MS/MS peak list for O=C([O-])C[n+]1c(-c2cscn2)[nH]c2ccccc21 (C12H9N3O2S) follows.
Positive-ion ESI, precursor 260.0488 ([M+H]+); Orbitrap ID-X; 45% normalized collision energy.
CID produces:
> 30 %: 214.0434. 5–30 %: 260.0488, 216.0592, 202.0434, 189.0482, 187.0325, 170.0713, 156.0681.
